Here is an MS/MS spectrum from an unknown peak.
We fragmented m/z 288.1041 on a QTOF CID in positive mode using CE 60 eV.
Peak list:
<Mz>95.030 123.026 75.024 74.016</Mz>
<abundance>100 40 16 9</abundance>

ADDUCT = [M+H]+
FRAGMENTS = 95.030 C6H4F+
FORMULA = C16H14FNO3
SMILES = O=C(Nc1ccc2c(c1)OCCCO2)c1ccc(F)cc1
